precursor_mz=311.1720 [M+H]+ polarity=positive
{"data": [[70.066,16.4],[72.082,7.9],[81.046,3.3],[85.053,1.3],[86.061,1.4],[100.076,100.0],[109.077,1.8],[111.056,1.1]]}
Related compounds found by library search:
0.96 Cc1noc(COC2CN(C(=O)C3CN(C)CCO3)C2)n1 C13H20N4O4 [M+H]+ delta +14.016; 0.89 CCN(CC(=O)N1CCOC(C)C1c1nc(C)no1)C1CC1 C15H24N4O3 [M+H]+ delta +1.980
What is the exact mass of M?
310.1641
Neutral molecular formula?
C14H22N4O4
Which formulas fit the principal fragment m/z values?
100.076 C5H10NO+, 81.046 C4H5N2+, 72.082 C4H10N+, 70.066 C4H8N+
Top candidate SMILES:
CCc1noc(COC2CN(C(=O)C3CN(C)CCO3)C2)n1
Which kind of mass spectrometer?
Bruker timsTOF Pro 2
Which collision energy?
40 eV
Collision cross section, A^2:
174.7
